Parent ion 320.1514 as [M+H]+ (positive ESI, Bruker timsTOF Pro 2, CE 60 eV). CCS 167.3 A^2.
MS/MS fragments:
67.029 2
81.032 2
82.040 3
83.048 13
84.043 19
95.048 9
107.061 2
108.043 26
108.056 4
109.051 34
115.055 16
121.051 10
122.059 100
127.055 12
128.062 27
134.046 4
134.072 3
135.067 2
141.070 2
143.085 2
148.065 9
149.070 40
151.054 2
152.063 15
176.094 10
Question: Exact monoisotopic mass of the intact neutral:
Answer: 319.1433
Question: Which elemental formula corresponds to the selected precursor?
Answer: C18H18N5O+
Question: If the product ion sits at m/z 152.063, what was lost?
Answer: C6H10N5O
Question: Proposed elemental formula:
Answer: C18H17N5O
Question: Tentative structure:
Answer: Cc1cc(NCCOc2cccc3ccccc23)n2ncnc2n1
